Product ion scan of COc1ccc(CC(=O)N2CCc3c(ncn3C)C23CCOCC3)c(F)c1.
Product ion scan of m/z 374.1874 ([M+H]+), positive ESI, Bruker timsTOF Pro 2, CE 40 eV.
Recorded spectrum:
**> 30 %** 161.108; 173.108; 344.177
**5–30 %** 120.081; 132.081; 133.077; 139.056; 146.084; 147.092; 148.099; 149.108; 178.135; 191.119; 356.177; 374.189
**≤ 5 %** 160.100
Ion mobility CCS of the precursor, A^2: 279.7
